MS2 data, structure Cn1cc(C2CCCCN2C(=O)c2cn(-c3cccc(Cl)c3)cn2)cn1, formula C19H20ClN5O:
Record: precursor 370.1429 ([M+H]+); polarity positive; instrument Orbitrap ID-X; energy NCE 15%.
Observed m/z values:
>30%:
149.1073
5-30%:
222.0432 288.0903
<5%:
223.0271 370.1427
